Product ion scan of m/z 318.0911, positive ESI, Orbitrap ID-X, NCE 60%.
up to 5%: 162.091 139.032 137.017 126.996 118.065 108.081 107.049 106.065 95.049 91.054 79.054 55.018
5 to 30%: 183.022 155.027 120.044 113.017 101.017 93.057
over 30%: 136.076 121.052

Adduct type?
[M+H]+
exact_mass_neutral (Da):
317.0834
Q: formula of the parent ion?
C15H16N3O3S+
Dominant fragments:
183.022 C7H7N2O2S+; 155.027 C6H7N2OS+; 136.076 C8H10NO+; 121.052 C7H7NO+; 120.044 C7H6NO+; 113.017 C4H5N2S+; 101.017 C3H5N2S+; 93.057 C6H7N+
Deduce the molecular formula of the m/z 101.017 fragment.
C3H5N2S+
Product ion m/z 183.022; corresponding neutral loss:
C8H9NO
Molecular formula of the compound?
C15H15N3O3S
How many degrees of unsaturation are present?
10
Moieties:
amide, lactam, methoxy, benzene ring, thiazole
Candidate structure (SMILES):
N(C(=O)C1CC(=O)N(c2ccccc2OC)C1)c1nccs1
